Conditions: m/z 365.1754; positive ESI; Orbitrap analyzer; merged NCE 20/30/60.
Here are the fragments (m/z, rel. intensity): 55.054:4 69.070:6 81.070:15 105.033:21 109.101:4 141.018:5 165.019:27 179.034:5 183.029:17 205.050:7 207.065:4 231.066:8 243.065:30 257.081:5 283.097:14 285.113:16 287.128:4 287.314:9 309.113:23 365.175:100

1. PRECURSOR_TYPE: [M+H]+
2. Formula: C23H24O4
3. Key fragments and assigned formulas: 309.113 C19H17O4+; 243.065 C14H11O4+; 105.033 C7H5O+
4. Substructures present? ketone, phenol, benzene ring
5. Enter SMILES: CC12CCC3C1C(c1c(cc(O)c(C(=O)c4ccccc4)c1O)O2)C3(C)C
6. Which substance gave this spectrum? Clusiacyclol A
7. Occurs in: Clusia multiflora
